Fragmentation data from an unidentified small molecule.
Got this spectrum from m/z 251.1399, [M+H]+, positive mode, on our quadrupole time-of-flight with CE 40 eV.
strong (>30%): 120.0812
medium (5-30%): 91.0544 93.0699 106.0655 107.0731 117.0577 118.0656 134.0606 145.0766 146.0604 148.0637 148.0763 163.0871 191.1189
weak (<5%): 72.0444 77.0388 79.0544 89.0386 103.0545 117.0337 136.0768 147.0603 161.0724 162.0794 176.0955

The [M+H]+ assignment implies a neutral mass of 251.1399 - 1.0073 = 250.1326 Da.
Accurate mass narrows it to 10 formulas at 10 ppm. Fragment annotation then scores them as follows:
C13H18N2O3 +3.5 ppm, 98%
C11H15FN6 -6.4 ppm, 72%
C8H19ClN6O +6.9 ppm, 11%
C7H19N6O2P +7.6 ppm, 75%
Assigned: C13H18N2O3; ppm error +3.5; rings + double bonds 6.
Going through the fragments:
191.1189 C11H15N2O+, loss of C2H4O2
163.0871 C9H11N2O+, loss of C4H8O2
120.0812 C8H10N+, loss of C5H9NO3
118.0656 C8H8N+, loss of C5H11NO3
91.0544 C7H7+, loss of C6H12N2O3
Thus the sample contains methyl 2-{[5-(ethylcarbamoyl)-2-methylphenyl]amino}acetate (C13H18N2O3), drawn as CCNC(=O)c1ccc(C)c(NCC(=O)OC)c1.
